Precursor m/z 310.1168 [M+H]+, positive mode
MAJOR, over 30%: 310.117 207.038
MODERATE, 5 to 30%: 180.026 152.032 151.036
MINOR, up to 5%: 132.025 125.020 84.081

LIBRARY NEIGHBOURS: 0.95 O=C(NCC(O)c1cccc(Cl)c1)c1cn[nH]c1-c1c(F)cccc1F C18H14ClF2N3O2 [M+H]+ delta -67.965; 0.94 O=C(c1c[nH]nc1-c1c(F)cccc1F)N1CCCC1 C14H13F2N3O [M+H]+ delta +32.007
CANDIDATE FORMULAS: C17H18ClF2N (-0.2 ppm), C12H24ClN3S2 (-1.6 ppm), C15H14F3N3O (+2.0 ppm), C10H21ClN5O2P (-8.5 ppm); 41 CHNOPSFCl formulas within 10 ppm
FORMULA: C15H14F3N3O
FRAGMENTS: 207.038 C10H5F2N2O+
GROUPS: amide; benzene ring; pyrrolidine; pyrazole; aryl fluoride
SMILES: O=C(c1c[nH]nc1-c1c(F)cccc1F)N1CCCC1CF
INSTRUMENT: Bruker timsTOF Pro 2
COLLISION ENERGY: 20/40/60 eV combined
CCS: 162.6
